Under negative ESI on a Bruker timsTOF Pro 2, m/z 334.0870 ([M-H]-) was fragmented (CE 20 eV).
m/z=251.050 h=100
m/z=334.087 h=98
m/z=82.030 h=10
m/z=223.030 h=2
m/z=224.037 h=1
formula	C15H17N3O4S
name	N-[(5-methyl-1,3-oxazol-2-yl)methyl]-2-oxo-2,3,4,5-tetrahydro-1H-1-benzazepine-7-sulfonamide
smiles	Cc1cnc(CNS(=O)(=O)c2ccc3c(c2)CCCC(=O)N3)o1
